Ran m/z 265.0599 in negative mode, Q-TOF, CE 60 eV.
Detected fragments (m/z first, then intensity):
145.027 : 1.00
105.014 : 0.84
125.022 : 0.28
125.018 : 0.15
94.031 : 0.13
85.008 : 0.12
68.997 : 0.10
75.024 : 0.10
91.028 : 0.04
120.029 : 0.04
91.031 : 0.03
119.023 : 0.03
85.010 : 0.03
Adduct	[M-H]-
Formula	C13H9F3N2O
Smiles	O=C(Nc1ccncc1)c1cccc(C(F)(F)F)c1
